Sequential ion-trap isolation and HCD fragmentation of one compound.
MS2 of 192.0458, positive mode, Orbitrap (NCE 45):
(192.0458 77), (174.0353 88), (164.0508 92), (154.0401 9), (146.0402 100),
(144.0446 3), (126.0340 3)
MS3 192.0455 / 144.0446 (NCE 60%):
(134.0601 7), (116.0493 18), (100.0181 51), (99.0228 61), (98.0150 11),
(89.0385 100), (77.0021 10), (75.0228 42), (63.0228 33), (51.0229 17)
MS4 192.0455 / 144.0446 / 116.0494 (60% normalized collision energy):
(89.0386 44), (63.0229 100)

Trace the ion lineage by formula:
C10H7FNO2+, minus CHFO gives C9H6NO+, minus CO gives C8H6N+
State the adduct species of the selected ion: [M+H]+
MolecularFormula: C10H6FNO2
Substance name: 6-Fluoroquinoline-8-carboxylic acid
SMILES: O=C(O)c1cc(F)cc2cccnc12
